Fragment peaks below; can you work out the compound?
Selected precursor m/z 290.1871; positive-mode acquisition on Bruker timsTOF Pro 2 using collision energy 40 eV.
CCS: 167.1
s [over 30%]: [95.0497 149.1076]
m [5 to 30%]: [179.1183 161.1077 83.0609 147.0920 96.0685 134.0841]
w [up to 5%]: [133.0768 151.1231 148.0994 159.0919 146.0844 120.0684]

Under [M+H]+, neutral M equals 290.1871 - 1.0073 = 289.1798 Da.
10 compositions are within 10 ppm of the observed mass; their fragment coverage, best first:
C16H23N3O2 +2.8 ppm, 97%
C9H20FN9O +8.1 ppm, 95%
C13H24FN3O3 -1.2 ppm, 49%
C13H27N3O2S -8.9 ppm, 49%
C11H21F2N7 -9.8 ppm, 40%
C16H23N3O2 is favoured by the fragmentation data (+2.8 ppm; RDBE 7).
Annotated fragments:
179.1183 C10H15N2O+, loss of C6H9NO
161.1077 C10H13N2+, loss of C6H11NO2
149.1076 C9H13N2+, loss of C7H11NO2
95.0497 C6H7O+, loss of C10H17N3O
83.0609 C4H7N2+, loss of C12H17NO2
Verdict: Cc1ccc(CNC(c2nccn2C)C2CCOCC2)o1 (formula C16H23N3O2).
